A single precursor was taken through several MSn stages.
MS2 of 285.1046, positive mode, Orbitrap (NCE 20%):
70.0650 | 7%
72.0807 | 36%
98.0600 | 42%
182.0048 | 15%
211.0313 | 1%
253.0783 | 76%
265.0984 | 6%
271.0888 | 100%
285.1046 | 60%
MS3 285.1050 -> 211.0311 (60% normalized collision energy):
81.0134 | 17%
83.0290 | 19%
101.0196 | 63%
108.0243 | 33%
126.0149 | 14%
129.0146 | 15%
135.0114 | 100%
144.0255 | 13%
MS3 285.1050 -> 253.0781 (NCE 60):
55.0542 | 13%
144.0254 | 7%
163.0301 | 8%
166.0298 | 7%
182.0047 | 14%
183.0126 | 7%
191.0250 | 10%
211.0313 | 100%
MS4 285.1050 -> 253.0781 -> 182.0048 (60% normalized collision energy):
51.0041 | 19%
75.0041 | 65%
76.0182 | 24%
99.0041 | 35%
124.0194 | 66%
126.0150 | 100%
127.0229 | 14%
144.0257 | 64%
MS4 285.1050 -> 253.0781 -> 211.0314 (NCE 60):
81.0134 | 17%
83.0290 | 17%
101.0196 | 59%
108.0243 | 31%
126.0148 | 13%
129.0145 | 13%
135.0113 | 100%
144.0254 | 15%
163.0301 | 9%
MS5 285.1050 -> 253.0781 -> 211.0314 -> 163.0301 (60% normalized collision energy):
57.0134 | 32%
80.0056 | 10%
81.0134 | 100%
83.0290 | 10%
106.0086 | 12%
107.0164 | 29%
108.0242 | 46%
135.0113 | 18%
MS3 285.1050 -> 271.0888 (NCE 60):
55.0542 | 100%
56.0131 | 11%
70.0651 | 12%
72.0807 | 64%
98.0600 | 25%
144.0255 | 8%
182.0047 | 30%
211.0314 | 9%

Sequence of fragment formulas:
C13H15F2N2O3+ -(C4H10O)-> C9H5F2N2O2+
C13H15F2N2O3+ -(CH4O)-> C12H11F2N2O2+ -(C4H9N)-> C8H2F2NO2+
C13H15F2N2O3+ -(CH4O)-> C12H11F2N2O2+ -(C3H6)-> C9H5F2N2O2+ -(CHFO)-> C8H4FN2O+
C13H15F2N2O3+ -(CH2)-> C12H13F2N2O3+
Q: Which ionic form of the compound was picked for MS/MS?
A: [M+H]+
Q: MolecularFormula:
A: C13H14F2N2O3
Q: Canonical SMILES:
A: Fc1ccc(NC(=O)N2CCCC2)c(F)c1C(=O)OC
